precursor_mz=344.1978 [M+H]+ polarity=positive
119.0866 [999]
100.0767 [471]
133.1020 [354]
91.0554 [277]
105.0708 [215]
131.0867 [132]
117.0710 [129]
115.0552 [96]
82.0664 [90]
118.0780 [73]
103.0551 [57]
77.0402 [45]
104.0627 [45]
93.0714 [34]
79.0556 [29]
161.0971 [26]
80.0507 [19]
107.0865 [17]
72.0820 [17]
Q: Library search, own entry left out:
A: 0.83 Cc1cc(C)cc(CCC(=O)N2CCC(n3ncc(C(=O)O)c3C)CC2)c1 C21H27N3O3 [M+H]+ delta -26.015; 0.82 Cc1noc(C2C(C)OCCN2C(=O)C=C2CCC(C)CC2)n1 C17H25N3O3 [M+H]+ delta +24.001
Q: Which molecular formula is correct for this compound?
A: C19H25N3O3
Q: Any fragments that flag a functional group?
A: 100.0767 = methylene-morpholinium; 91.0554 = benzyl/tropylium; 77.0402 = phenyl
Q: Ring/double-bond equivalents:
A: 9
Q: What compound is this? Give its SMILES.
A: Cc1cc(C)cc(CCC(=O)N2CCOC(C)C2c2nc(C)no2)c1
Q: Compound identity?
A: 3-(3,5-dimethylphenyl)-1-[(2R,3S)-2-methyl-3-(3-methyl-1,2,4-oxadiazol-5-yl)morpholin-4-yl]propan-1-one
Q: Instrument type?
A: Bruker timsTOF Pro 2
Q: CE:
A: 60 eV
Q: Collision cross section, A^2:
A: 174.2
